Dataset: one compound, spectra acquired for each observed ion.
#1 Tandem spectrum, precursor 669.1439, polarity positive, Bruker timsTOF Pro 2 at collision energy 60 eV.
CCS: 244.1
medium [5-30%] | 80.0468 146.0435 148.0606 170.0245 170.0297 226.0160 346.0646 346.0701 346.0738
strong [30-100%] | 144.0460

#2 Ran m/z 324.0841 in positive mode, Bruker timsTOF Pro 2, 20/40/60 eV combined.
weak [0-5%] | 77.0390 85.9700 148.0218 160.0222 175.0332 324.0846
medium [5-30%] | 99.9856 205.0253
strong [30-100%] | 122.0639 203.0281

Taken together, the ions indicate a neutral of 323.0773 from 669.1439 as [2M+Na]+, 323.0768 from 324.0841 as [M+H]+.
Question: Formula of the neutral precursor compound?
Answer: C14H17N3O2S2
Question: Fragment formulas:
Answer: from the [M+H]+ precursor, 203.0281 C10H7N2OS+; 175.0332 C9H7N2S+; 160.0222 C9H6NS+; 122.0639 C4H12NOS+
Question: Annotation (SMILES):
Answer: CC(CS(C)=O)NC(=O)Nc1cc(-c2ccccc2)ns1
Question: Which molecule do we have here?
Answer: 3-(1-methanesulfinylpropan-2-yl)-1-(3-phenyl-1,2-thiazol-5-yl)urea
